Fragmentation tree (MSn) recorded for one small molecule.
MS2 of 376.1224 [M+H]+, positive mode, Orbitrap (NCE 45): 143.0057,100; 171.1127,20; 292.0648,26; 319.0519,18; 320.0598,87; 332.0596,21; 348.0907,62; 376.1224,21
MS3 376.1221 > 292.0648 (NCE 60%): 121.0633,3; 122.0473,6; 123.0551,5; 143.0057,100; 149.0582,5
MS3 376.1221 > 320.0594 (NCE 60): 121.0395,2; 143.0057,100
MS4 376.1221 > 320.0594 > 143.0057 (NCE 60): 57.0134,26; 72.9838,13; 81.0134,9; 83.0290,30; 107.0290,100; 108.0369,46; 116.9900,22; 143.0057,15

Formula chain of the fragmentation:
C19H20ClFN3O2+ -(C5H8O)-> C14H12ClFN3O+
C19H20ClFN3O2+ -(C4H8)-> C15H12ClFN3O2+ -(C8H7N3O2)-> C7H5ClF+
formula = C19H19ClFN3O2
smiles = CCOc1cc2ncnc(NCc3c(F)cccc3Cl)c2cc1OCC
name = N-(2-chloro-6-fluorobenzyl)-6,7-diethoxyquinazolin-4-amine
